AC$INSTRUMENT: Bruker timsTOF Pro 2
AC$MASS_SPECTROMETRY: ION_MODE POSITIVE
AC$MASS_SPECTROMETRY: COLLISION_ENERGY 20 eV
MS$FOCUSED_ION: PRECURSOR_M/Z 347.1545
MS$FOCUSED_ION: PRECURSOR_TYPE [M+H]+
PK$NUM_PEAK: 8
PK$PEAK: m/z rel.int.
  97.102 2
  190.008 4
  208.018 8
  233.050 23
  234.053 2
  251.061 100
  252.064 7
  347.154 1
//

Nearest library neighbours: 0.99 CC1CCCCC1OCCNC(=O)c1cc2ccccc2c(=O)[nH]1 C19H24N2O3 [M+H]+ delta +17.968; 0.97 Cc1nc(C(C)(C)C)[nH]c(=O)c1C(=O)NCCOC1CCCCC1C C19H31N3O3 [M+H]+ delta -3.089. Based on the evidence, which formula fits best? C17H22N4O2S. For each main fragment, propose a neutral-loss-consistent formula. 251.061 C10H11N4O2S+; 233.050 C10H9N4OS+; 190.008 C8H4N3OS+. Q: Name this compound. N-{2-[(2-methylcyclohexyl)oxy]ethyl}-2-(pyrazin-2-yl)-1,3-thiazole-4-carboxamide. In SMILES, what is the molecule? CC1CCCCC1OCCNC(=O)c1csc(-c2cnccn2)n1.
